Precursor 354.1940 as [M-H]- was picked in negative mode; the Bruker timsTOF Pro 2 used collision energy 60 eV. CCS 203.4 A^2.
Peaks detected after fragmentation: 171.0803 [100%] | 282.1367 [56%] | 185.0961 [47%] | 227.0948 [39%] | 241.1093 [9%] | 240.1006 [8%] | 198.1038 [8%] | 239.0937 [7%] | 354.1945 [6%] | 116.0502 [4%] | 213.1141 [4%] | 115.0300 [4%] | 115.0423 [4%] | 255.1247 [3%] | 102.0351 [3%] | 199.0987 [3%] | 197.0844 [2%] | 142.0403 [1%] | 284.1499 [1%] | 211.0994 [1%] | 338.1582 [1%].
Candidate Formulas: C16H34FNO2S2 (-0.6 ppm), C19H25N5O2 (+1.3 ppm), C16H29ClF3N3 (+3.0 ppm); 33 CHNOPSFCl formulas within 10 ppm
Formula: C19H25N5O2
Smiles: CCc1nc(-c2ccc(C(=O)N3CCN(C(=O)C(C)C)CC3)cc2)n[nH]1
